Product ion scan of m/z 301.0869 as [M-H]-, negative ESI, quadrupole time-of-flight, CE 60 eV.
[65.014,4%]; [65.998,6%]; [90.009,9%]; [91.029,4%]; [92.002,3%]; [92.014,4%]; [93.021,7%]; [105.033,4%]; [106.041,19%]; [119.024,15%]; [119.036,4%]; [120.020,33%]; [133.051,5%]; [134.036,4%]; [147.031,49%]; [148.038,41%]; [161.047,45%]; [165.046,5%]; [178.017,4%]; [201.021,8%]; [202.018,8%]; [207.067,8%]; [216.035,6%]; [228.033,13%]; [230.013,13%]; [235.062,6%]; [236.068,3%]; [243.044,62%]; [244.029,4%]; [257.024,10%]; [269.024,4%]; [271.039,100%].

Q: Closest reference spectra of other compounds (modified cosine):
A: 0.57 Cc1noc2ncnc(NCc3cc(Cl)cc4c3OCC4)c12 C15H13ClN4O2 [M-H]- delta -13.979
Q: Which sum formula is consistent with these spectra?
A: C15H15ClN4O
Q: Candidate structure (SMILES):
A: CCC(Nc1ncnc2onc(C)c12)c1ccc(Cl)cc1
